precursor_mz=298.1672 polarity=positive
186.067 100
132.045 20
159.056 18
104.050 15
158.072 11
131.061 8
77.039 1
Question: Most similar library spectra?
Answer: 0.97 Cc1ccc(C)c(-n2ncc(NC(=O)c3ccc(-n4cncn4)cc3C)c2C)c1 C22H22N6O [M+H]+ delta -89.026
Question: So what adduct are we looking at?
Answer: [M+H]+
Question: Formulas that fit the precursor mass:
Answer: C13H20FN5O2 (-0.6 ppm), C16H19N5O (+3.2 ppm), C15H23NO5 (+7.7 ppm); 19 CHNOPSFCl formulas within 10 ppm
Question: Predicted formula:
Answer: C16H19N5O
Question: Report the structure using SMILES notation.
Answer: Cc1cc(-n2cncn2)ccc1C(=O)N1CCC2CNCC21
Question: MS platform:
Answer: Bruker timsTOF Pro 2
Question: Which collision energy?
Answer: 40 eV
